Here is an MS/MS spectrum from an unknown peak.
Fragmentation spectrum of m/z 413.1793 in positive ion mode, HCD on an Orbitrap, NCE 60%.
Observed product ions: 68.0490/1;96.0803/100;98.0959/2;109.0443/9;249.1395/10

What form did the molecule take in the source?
[M+H]+
Assigned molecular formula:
C22H22F2N4O2
What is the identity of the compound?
2-{2-[3-(4-FLUOROPHENYL)-1,2,4-OXADIAZOL-5-YL]PIPERIDIN-1-YL}-N-[(4-FLUOROPHENYL)METHYL]ACETAMIDE
Assigned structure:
O=C(CN1CCCCC1c1nc(-c2ccc(F)cc2)no1)NCc1ccc(F)cc1
